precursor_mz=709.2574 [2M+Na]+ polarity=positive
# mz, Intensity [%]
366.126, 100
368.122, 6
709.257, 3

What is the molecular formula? C18H21N3O2S. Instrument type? Bruker timsTOF Pro 2. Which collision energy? 20 eV. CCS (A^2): 254.7.
